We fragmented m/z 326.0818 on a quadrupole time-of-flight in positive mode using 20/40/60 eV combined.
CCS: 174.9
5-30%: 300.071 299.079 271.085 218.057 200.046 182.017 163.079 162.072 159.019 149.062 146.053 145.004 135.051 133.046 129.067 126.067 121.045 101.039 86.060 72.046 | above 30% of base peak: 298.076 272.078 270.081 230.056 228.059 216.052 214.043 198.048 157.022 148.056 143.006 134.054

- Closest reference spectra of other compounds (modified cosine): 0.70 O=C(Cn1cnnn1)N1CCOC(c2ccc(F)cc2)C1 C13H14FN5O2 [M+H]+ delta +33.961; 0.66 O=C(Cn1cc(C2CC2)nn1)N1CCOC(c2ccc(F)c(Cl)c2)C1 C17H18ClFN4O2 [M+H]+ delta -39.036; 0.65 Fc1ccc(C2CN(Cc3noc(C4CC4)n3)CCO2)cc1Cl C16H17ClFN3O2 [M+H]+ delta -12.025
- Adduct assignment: [M+H]+
- Candidate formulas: C13H13ClFN5O2 (+1.1 ppm), C12H13FN5O3P (+1.6 ppm), C7H18Cl2FN5O4 (+7.8 ppm), C9H17FN5O3PS (-8.8 ppm); 75 CHNOPSFCl formulas within 10 ppm
- Proposed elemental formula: C13H13ClFN5O2
- Assign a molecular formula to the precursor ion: C13H14ClFN5O2+
- Assign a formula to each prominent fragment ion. 228.059 C11H12ClFNO+; 214.043 C10H10ClFNO+; 198.048 C10H10ClFN+; 157.022 C8H7ClF+; 148.056 C9H7FN+; 146.053 C10H7F+; 143.006 C7H5ClF+; 134.054 C9H7F+
- Double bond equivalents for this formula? 9
- Resolved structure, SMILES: O=C(Cn1cnnn1)N1CCOC(c2ccc(F)c(Cl)c2)C1
